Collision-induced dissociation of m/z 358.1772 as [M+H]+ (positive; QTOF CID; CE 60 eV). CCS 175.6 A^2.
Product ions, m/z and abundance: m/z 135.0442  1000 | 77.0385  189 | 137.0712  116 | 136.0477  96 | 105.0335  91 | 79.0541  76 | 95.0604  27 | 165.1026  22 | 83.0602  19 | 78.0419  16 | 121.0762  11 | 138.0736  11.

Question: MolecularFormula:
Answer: C19H23N3O4
Question: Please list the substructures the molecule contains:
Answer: amide, benzene ring, pyrazole
Question: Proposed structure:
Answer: CN(Cc1ccc2c(c1)OCO2)C(=O)C1CCCOC1c1ccnn1C
Question: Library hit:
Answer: (2R,3R)-N-[(1,3-dioxaindan-5-yl)methyl]-N-methyl-2-(1-methyl-1H-pyrazol-5-yl)oxane-3-carboxamide
